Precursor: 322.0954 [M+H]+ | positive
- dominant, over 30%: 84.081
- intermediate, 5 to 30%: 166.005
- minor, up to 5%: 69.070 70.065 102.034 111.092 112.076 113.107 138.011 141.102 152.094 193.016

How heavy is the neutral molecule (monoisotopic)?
321.0880
Molecular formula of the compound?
C15H16ClN3O3
Major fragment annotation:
166.005 C8H5ClNO+, 102.034 C7H4N+, 84.081 C5H10N+
Assigned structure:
N#Cc1ccc(OCC(=O)NC2CCCCNC2=O)c(Cl)c1
Compound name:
2-(2-chloro-4-cyanophenoxy)-N-(2-oxoazepan-3-yl)acetamide
Instrument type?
Bruker timsTOF Pro 2
Collision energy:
40 eV
CCS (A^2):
177.0
